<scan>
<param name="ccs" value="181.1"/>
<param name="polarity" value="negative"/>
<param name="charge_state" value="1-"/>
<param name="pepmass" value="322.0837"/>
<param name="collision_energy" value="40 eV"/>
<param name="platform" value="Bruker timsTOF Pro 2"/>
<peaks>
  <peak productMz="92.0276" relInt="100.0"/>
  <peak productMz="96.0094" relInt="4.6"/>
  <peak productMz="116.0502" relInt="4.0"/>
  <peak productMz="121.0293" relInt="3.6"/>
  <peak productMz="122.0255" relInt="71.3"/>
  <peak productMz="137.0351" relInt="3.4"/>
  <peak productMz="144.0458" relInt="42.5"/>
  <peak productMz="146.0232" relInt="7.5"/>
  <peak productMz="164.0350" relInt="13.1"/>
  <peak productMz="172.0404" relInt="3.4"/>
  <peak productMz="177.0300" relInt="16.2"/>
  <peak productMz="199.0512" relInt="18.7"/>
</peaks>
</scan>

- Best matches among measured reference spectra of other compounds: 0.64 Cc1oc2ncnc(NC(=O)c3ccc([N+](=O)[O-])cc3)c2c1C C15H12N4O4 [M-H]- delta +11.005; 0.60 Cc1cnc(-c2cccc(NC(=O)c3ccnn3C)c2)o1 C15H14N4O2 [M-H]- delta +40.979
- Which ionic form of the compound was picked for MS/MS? [M-H]-
- Give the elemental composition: C17H13N3O4
- Identify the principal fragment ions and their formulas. 199.0512 C11H7N2O2-; 144.0458 C9H6NO-; 122.0255 C6H4NO2-
- In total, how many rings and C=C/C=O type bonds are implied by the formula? 13
- Candidate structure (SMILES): O=C(NCc1coc(-c2ccccc2)n1)c1cccc([N+](=O)[O-])c1
